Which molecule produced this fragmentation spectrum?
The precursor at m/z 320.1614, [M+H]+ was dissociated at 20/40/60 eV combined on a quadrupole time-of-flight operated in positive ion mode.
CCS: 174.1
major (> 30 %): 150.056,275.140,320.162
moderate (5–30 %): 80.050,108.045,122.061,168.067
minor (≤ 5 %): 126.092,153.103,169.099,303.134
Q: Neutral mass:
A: 319.1532
Q: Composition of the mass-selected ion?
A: C16H22N3O4+
Q: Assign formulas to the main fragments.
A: 275.140 C15H19N2O3+, 150.056 C8H8NO2+, 122.061 C7H8NO+, 108.045 C6H6NO+, 80.050 C5H6N+
Q: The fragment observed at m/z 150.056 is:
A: C8H8NO2+
Q: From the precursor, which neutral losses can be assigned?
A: CH3NO (formamide (or NH3 + CO)) to 275.140
Q: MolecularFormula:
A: C16H21N3O4
Q: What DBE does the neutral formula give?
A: 8
Q: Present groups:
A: amide, pyrrolidine
Q: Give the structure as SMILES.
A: Cc1oc(C2CC2)nc1C(=O)N1CC2COCCC2(C(N)=O)C1
